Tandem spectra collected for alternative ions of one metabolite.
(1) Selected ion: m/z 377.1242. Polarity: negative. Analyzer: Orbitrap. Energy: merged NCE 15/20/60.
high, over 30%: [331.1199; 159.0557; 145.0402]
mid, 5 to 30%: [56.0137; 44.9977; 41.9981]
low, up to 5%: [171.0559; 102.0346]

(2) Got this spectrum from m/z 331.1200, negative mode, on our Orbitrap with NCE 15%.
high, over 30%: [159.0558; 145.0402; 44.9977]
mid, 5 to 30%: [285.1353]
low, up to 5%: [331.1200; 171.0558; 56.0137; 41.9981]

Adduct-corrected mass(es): 332.1260 from 377.1242 as [M+HCOO]-, 332.1273 from 331.1200 as [M-H]-.
formula: C19H16N4O2
fragments: from the [M+HCOO]- precursor, 331.1199 C19H15N4O2-; 171.0559 C10H7N2O-; 159.0557 C9H7N2O-; 145.0402 C8H5N2O-; 41.9981 CNO-
smiles: CC(Cc1nc(-c2ccccc2)no1)NC(=O)c1cccc(C#N)c1
